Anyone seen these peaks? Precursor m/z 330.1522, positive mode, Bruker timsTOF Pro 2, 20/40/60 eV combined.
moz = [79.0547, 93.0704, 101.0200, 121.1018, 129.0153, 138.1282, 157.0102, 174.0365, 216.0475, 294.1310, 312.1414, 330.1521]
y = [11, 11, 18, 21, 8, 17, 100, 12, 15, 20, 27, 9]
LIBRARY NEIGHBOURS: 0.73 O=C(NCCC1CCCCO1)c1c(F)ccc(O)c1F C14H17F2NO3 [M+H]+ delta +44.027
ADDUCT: [M+H]+
CANDIDATE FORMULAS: C13H29Cl2N3S (-3.0 ppm), C16H21F2NO4 (+3.2 ppm), C13H26Cl2FN3O (+3.7 ppm), C9H24N5O6P (-4.5 ppm), C9H18F3N7O3 (+7.9 ppm); 44 CHNOPSFCl formulas within 10 ppm
FORMULA: C16H21F2NO4
PRECURSOR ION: C16H22F2NO4+
FRAGMENTS: 312.1414 C16H20F2NO3+; 294.1310 C16H18F2NO2+; 157.0102 C7H3F2O2+
SMILES: C(CO)(NC(=O)c1ccc(O)c(F)c1F)C(O)C1CCCCC1
